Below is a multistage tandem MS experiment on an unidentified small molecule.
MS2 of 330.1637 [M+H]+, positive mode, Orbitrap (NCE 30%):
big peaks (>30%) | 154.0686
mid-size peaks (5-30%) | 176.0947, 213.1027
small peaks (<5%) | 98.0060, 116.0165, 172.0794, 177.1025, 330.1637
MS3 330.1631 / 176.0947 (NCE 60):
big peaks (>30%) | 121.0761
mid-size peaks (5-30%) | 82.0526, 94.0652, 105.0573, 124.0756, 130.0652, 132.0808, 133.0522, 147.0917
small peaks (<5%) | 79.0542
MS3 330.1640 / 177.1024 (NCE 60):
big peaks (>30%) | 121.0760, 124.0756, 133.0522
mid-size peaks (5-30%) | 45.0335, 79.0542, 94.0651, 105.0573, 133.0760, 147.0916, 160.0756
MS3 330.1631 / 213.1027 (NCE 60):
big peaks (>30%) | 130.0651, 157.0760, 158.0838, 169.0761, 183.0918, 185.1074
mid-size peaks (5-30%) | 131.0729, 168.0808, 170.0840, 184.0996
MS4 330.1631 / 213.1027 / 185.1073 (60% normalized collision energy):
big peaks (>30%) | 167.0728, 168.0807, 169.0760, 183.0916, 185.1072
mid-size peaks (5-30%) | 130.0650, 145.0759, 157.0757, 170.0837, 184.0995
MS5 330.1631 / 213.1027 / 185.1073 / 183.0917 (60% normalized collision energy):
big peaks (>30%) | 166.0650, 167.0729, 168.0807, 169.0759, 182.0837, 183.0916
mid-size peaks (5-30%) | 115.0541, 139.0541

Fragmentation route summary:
C18H24N3OS+, minus C8H12NS gives C10H12N2O+
C18H24N3OS+, minus C8H11NS gives C10H13N2O+
formula	C18H23N3OS
smiles	CC(C)(C)c1nc(CNc2ccc3c(c2)CCCC(=O)N3)cs1
